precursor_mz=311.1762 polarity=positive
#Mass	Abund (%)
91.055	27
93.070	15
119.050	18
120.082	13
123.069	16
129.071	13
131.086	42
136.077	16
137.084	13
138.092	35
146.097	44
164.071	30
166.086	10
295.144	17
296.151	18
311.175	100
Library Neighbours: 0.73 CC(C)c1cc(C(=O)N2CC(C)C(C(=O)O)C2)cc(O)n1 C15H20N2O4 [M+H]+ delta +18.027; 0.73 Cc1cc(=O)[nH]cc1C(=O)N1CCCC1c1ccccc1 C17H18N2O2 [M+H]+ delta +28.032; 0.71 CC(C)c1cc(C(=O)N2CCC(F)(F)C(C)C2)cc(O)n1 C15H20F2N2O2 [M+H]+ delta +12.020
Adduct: [M+H]+
Candidate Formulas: C19H22N2O2 (+2.6 ppm), C17H27O3P (-2.8 ppm), C18H27ClO2 (-3.3 ppm), C13H27ClN2O4 (+9.6 ppm); 25 CHNOPSFCl formulas within 10 ppm
Formula: C19H22N2O2
Rdbe: 10
Smiles: CC(C)c1cc(C(=O)N2CCC(c3ccccc3)C2)cc(O)n1
Name: 4-(3-phenylpyrrolidine-1-carbonyl)-6-(propan-2-yl)pyridin-2-ol
Instrument: Bruker timsTOF Pro 2
Collision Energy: 40 eV
Ccs: 178.7
